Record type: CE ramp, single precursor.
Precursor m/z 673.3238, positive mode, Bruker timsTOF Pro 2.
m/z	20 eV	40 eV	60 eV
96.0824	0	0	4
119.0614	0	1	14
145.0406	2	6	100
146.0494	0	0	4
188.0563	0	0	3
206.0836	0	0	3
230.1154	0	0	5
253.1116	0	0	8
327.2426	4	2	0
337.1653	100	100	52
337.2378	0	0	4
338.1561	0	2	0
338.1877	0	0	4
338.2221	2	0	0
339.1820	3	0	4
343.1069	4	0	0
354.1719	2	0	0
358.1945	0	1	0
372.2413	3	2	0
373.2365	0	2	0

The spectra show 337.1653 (C19H21N4O2+) as the strongest signal at low energy, with 145.0406 (C8H5N2O+) taking its place at high energy.
{"adduct": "[2M+H]+", "fragments": "337.1653 C19H21N4O2+, 145.0406 C8H5N2O+, 119.0614 C7H7N2+", "formula": "C19H20N4O2", "smiles": "CC(C)CC(=O)Nc1ccc(NC(=O)c2cnn3ccccc23)cc1"}
